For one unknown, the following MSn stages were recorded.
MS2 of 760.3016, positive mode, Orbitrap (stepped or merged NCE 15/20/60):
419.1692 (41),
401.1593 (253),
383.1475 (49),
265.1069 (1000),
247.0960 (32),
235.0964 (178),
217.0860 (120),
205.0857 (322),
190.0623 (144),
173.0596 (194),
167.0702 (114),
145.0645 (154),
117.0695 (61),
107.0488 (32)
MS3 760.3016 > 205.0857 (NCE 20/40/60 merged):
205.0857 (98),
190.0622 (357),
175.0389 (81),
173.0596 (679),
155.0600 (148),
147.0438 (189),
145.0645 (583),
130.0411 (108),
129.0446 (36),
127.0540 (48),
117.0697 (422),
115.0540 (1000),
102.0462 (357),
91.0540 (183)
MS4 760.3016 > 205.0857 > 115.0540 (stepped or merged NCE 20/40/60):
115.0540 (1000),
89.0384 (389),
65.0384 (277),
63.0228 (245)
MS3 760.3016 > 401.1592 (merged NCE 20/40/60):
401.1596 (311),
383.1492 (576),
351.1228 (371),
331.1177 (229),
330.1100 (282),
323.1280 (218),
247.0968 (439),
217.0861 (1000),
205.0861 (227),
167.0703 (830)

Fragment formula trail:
C34H50NO18+ -(C22H37NO15)-> C12H13O3+ -(C3H6O3)-> C9H7+
C34H50NO18+ -(C12H25NO11)-> C22H25O7+
adduct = [M+NH4]+
formula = C34H46O18
class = Lignan glycosides
smiles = COc1cc(C2OCC3C(c4cc(OC)c(OC5OC(CO)C(O)C(O)C5O)c(OC)c4)OCC23)cc(OC)c1OC1OC(CO)C(O)C(O)C1O
name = Liriodendrin
reported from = Eleutherococcus senticosus, Viscum album, Kalopanax septemlobus and 28 more
